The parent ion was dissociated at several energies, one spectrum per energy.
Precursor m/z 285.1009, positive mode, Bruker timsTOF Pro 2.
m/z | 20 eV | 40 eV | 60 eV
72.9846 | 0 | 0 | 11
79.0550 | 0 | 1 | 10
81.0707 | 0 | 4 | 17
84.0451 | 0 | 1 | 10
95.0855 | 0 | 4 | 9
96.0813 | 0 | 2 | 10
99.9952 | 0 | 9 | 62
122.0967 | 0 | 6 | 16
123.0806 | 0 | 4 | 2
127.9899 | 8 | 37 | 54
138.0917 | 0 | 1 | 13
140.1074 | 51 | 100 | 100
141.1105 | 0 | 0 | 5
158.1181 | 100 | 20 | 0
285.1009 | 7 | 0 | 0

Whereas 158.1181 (C8H16NO2+) is the most intense fragment under gentle conditions, 140.1074 (C8H14NO+) prevails under harsh ones.
Question: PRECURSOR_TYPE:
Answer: [M+H]+
Question: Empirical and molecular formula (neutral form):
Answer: C13H17ClN2O3
Question: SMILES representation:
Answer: O=C(O)CCC1CCCCN1C(=O)c1cc(Cl)c[nH]1
